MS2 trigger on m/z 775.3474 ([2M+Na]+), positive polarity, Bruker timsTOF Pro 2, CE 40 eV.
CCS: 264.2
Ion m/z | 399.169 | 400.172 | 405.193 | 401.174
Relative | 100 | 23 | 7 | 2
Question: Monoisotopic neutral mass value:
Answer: 376.1787
Question: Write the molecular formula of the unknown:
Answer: C23H24N2O3
Question: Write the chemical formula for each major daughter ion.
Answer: 399.169 C23H24N2NaO3+
